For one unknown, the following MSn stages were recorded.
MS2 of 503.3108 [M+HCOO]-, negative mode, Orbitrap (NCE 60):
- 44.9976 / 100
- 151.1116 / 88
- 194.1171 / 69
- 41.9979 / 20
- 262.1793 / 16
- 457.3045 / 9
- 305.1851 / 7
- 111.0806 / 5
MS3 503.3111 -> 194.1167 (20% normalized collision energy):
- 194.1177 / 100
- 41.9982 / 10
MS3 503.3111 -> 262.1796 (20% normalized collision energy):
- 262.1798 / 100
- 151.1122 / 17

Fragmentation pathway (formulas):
C28H43N2O6- -(C12H19NO4)-> C16H24NO2-
FORMULA: C27H42N2O4
CLASS: Lipids and lipid-like molecules > Prenol lipids > Monoterpenoids
SMILES: CC12CCC(C(=O)NCCCCCNC(=O)C34CCC(C)(C(=O)C3)C4(C)C)(CC1=O)C2(C)C
